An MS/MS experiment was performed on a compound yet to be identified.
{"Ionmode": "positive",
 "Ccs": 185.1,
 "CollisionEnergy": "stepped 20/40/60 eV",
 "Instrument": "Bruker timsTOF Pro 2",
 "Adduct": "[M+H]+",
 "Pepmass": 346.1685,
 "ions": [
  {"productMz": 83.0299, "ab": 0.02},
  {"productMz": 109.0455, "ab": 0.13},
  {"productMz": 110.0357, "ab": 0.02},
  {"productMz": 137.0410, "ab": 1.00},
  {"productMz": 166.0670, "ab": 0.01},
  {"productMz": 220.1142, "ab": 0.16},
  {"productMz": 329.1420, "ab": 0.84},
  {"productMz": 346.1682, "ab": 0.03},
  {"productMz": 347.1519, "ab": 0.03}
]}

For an [M+H]+ ion, the uncharged species has mass 346.1685 - 1.0073 = 345.1612 Da.
Elemental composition C17H20FN5O2 (+3.2 ppm, RDBE 10), picked from 47 formulas within 10 ppm.
Fragment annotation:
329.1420 C17H18FN4O2+, loss of ammonia (H3N)
220.1142 C13H15FNO+, loss of C4H6N4O
137.0410 C8H6FO+, loss of C9H15N5O
109.0455 C7H6F+, loss of C10H15N5O2; fluorobenzyl
Rough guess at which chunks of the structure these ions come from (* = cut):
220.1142 *C1CCN(C(=O)c2cccc(C)c2F)CC1
137.0410 *C(=O)c1cccc(C)c1F
109.0455 *c1cccc(C)c1F
Result: 5-amino-1-[1-(2-fluoro-3-methylbenzoyl)piperidin-4-yl]-1H-imidazole-4-carboxamide | C17H20FN5O2 | Cc1cccc(C(=O)N2CCC(n3cnc(C(N)=O)c3N)CC2)c1F
